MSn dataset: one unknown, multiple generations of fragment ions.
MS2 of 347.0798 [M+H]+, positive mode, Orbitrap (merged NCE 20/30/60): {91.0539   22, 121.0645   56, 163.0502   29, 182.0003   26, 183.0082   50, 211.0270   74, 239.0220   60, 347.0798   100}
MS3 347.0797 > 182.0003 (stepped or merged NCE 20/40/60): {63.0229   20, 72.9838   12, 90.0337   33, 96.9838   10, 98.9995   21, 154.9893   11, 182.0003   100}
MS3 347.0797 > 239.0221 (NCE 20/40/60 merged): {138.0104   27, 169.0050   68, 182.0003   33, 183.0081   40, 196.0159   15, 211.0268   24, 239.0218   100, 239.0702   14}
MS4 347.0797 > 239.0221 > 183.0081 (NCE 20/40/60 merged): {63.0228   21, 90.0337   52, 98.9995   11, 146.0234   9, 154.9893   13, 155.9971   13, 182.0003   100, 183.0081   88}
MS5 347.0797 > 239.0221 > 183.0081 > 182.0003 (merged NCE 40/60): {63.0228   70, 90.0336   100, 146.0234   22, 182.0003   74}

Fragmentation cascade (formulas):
C17H16ClN2O4+ -(C9H11NO2)-> C8H5ClNO2+
C17H16ClN2O4+ -(C7H8O)-> C10H8ClN2O3+ -(C2H2NO)-> C8H6ClNO2+ -(H)-> C8H5ClNO2+
- Which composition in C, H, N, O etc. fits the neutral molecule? C17H15ClN2O4
- Best-matching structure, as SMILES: Cc1ccc(OCC(=O)NN=Cc2cc3c(cc2Cl)OCO3)cc1
